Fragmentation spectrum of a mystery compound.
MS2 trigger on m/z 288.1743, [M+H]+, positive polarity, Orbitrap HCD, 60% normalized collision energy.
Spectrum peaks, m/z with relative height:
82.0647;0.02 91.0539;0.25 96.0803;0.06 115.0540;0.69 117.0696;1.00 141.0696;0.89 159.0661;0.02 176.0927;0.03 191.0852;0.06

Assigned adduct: [M+H]+. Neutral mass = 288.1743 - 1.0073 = 287.1670 Da.
Within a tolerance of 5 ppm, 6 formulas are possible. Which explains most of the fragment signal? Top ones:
C11H19F2N7 +0.1 ppm, 46%
C13H25N3O2S +1.0 ppm, 11%
C21H21N -1.3 ppm, 98%
C8H20F3N7O -3.9 ppm, 62%
The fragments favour C21H21N (-1.3 ppm; RDBE 12).
Fragments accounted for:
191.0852 C15H11+, loss of C6H11N
141.0696 C11H9+, loss of C10H13N
117.0696 C9H9+, loss of C12H13N
115.0540 C9H7+, loss of C12H15N
91.0539 C7H7+, loss of C14H15N; benzyl/tropylium
Assign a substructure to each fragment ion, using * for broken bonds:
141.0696 *Cc1cccc2ccccc12
117.0696 *CC=Cc1ccccc1
115.0540 *CC=Cc1ccccc1
Compound: Naftifine. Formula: C21H21N. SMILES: c1cccc2c(CN(C)CC=Cc3ccccc3)cccc12.
